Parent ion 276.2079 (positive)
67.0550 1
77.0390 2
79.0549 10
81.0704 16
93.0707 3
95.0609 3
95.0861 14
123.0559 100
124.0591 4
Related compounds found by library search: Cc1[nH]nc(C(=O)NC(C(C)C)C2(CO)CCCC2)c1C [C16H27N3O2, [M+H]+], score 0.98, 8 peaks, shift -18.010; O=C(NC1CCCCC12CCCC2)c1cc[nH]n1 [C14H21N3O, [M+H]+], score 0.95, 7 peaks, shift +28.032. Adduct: [M+H]+. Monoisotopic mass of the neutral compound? 275.1998. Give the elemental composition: C16H25N3O. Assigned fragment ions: 123.0559 C6H7N2O+; 95.0861 C7H11+; 81.0704 C6H9+; 79.0549 C6H7+. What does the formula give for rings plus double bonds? 6. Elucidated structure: Cc1[nH]nc(C(=O)NC2CCCCC23CCCC3)c1C. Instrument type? Bruker timsTOF Pro 2. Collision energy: 60 eV. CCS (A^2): 167.0.
